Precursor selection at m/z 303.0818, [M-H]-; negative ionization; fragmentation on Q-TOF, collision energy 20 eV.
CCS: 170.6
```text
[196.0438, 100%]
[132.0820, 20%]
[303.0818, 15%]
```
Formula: C15H16N2O3S
Peak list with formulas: 196.0438 C9H10NO2S-; 132.0820 C9H10N-
Structure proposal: C1C(N(C)C(=O)c2cc[nH]c2C)c2ccccc2S1(=O)=O
Name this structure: N-(1,1-dioxo-2,3-dihydro-1lambda6-benzothiophen-3-yl)-N,2-dimethyl-1H-pyrrole-3-carboxamide
